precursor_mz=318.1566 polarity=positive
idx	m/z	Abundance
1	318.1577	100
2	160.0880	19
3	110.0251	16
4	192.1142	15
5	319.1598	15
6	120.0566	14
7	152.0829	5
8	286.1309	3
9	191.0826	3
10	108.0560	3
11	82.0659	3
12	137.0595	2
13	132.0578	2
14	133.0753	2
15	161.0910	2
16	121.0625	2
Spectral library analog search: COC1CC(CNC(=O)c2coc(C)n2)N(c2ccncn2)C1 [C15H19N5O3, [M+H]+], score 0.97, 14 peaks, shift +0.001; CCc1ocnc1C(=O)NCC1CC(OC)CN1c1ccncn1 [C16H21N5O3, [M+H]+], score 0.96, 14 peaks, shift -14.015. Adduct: [M+H]+. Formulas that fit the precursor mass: C15H19N5O3 (+1.7 ppm), C15H27NO2S2 (+3.2 ppm), C13H16FN9 (-6.1 ppm), C10H25FN3O5P (-7.1 ppm), C11H25ClFN3O4 (-7.7 ppm); 31 CHNOPSFCl formulas within 10 ppm. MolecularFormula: C15H19N5O3. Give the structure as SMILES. COC1CC(CNC(=O)c2ncoc2C)N(c2ccncn2)C1. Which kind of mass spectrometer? Bruker timsTOF Pro 2. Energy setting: stepped 20/40/60 eV. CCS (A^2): 169.2.
